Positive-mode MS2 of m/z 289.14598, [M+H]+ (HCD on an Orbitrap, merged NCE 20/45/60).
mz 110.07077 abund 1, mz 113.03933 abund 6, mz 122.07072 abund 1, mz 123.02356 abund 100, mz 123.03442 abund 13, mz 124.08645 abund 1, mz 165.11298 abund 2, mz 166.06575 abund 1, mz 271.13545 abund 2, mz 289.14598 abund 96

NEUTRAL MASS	288.1386
FORMULA	C15H17FN4O
PRECURSOR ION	C15H18FN4O+
FRAGMENTS	123.02356 C7H4FO+
SMILES	c1cc(C(=O)N2CCN(c3nccn3C)CC2)ccc1F
